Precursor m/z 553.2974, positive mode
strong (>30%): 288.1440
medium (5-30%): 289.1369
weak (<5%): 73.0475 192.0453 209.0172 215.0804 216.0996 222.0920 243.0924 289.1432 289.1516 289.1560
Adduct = [2M+Na]+
Neutral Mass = 265.1539
Formula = C12H19N5O2
Name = 2-{1-[5-(dimethylamino)pyrazin-2-yl]-N-methylformamido}-N,N-dimethylacetamide
Smiles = CN(C)C(=O)CN(C)C(=O)c1cnc(N(C)C)cn1
Instrument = Bruker timsTOF Pro 2
Collision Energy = 60 eV
Ccs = 225.4
